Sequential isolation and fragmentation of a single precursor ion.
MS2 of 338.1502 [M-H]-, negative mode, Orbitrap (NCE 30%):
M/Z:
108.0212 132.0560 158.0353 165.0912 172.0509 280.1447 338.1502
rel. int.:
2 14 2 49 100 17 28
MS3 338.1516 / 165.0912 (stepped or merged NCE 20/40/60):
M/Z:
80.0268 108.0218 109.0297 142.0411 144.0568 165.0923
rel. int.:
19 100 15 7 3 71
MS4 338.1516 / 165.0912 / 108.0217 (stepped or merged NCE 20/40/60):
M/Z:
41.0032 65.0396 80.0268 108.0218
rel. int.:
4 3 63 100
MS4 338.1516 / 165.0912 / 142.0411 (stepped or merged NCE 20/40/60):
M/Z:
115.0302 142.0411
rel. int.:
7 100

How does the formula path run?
C19H20N3O3-, minus C9H7N3O gives C10H13O2-, minus C4H9 gives C6H4O2-
FORMULA	C19H21N3O3
SMILES	CCCCOc1cccc(OCC(=O)Nc2nc3ccccc3[nH]2)c1
